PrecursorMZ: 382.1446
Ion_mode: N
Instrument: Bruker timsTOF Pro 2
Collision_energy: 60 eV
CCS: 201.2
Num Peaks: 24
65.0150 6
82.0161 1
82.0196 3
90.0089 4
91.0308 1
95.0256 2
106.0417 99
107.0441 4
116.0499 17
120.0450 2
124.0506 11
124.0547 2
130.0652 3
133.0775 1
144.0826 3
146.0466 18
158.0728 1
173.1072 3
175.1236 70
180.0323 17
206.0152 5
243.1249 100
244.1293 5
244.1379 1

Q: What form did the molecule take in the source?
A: [M-H]-
Q: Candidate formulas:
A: C17H22F5NO3 (-0.3 ppm), C17H25N3O5S (+1.0 ppm), C15H27F2N3O2S2 (+1.6 ppm), C18H21N7OS (-2.5 ppm); 96 CHNOPSFCl formulas within 10 ppm
Q: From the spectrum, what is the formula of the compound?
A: C18H21N7OS
Q: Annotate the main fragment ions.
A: 175.1236 C11H15N2-, 173.1072 C11H13N2-, 130.0652 C9H8N-, 116.0499 C8H6N-, 65.0150 C3HN2-
Q: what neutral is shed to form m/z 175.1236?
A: C7H5N5OS
Q: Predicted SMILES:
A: Cc1[nH]ncc1-c1nnc(NC(=O)N2Cc3ccccc3N(C)CC2C)s1
